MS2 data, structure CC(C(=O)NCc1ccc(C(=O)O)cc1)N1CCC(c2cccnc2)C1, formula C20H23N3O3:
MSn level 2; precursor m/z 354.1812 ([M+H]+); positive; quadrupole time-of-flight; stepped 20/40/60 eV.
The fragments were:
106.0655 40 C7H8N+
117.0577 126 C8H7N+
130.0655 168 C9H8N+
132.0813 107 C9H10N+
134.0970 21 C9H12N+
175.1234 999 C11H15N2+
354.1819 259 C20H24N3O3+
CCS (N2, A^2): 195.3
